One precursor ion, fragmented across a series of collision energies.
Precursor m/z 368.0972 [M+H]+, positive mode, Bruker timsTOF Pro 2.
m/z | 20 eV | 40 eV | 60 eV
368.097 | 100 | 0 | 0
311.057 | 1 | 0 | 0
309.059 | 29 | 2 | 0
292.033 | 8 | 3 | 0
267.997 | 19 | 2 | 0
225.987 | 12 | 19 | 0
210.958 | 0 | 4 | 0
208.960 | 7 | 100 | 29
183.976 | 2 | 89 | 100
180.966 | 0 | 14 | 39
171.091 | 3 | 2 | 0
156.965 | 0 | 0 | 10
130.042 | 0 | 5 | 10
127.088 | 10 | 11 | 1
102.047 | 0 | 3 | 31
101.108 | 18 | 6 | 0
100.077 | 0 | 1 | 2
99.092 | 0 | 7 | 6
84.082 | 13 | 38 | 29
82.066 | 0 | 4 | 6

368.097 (C16H23BrN3O2+) is most intense at low collision energy but is overtaken by 183.976 (C7H7BrN+) at high collision energy.
- Peak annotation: 309.059 C14H18BrN2O+; 267.997 C11H11BrNO2+; 225.987 C9H9BrNO+; 208.960 C9H6BrO+; 183.976 C7H7BrN+; 180.966 C8H6Br+; 127.088 C6H11N2O+; 101.108 C5H13N2+
- What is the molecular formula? C16H22BrN3O2
- Compound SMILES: c1(Br)ccc(C(CC(=O)N2CCCC(N)C2)NC(C)=O)cc1
